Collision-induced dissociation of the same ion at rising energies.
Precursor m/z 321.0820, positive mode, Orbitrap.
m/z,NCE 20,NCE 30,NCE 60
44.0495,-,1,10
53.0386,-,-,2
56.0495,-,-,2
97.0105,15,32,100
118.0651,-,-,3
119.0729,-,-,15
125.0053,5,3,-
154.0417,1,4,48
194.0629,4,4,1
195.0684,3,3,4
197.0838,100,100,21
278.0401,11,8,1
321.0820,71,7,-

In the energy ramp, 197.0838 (C10H14ClN2+) starts as the base peak and 97.0105 (C5H5S+) ends as it.
adduct	[M+H]+
fragments	278.0401 C14H13ClNOS+; 197.0838 C10H14ClN2+; 154.0417 C8H9ClN+; 119.0729 C8H9N+; 97.0105 C5H5S+; 44.0495 C2H6N+
formula	C16H17ClN2OS
smiles	O=C(Cc1cccs1)N1CCN(c2cccc(Cl)c2)CC1
